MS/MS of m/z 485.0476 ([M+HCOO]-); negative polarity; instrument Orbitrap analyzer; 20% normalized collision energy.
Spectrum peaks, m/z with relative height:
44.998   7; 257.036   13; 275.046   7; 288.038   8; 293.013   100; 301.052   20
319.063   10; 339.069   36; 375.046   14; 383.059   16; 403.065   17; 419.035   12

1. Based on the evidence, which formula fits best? C18H12ClF3N4O4
2. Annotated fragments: 419.035 C18H10ClF2N4O4-, 403.065 C18H10F3N4O4-, 383.059 C18H9F2N4O4-, 375.046 C17H10ClF2N4O2-, 44.998 CHO2-
3. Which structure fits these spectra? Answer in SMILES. Nc1nc(-n2cc(C(=O)O)c(=O)c3cc(F)c(N4CC(O)C4)c(Cl)c32)c(F)cc1F
4. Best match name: Delafloxacin
